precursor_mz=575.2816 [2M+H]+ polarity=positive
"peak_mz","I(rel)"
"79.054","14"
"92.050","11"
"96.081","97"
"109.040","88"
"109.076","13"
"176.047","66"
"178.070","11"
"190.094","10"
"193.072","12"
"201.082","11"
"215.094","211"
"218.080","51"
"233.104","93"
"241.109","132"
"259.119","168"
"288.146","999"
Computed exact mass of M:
287.1382
Write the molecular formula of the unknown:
C14H17N5O2
Deduce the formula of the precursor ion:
C28H35N10O4+
Rings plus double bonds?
9
Can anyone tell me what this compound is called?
N-{1-aminospiro[2.3]hexan-5-yl}-5-(1-methyl-1H-pyrazol-3-yl)-1,2-oxazole-3-carboxamide
Write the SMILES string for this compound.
n1c(-c2cc(C(=O)NC3CC4(C3)CC4N)no2)ccn1C
Instrument:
Bruker timsTOF Pro 2
Collision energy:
20/40/60 eV combined
CCS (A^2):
246.0
